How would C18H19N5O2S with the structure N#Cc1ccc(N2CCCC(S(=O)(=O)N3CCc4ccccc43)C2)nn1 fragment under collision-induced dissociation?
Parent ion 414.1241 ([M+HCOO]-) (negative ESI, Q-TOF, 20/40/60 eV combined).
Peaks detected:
236.076 (100, C12H14NO2S-), 119.037 (60, C5H3N4-), 118.067 (57, C8H8N-), 295.050 (31), 118.008 (25), 368.117 (20, C18H18N5O2S-), 116.051 (18, C8H6N-), 185.080 (10), 187.097 (8), 91.031 (5, C5H3N2-), 132.043 (5), 251.064 (4)
